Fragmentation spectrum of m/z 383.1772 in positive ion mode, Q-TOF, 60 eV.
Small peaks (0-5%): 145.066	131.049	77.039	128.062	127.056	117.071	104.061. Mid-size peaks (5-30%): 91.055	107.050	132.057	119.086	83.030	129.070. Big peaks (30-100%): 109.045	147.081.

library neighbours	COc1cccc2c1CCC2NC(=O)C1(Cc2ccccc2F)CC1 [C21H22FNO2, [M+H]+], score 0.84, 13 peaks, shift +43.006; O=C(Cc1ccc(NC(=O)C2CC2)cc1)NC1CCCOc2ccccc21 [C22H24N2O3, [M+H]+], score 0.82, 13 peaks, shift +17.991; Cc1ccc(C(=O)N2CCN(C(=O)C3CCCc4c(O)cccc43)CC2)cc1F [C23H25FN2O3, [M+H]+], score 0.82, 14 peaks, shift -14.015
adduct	[M+H]+
candidate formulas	C22H23FN2O3 (+1.7 ppm), C17H27ClN6S (-1.9 ppm), C9H25F3N8O3S (-6.1 ppm); 89 CHNOPSFCl formulas within 10 ppm
formula	C22H23FN2O3
smiles	O=C1CN(C(=O)C2CCCc3c(O)cccc32)CCN1Cc1cccc(F)c1
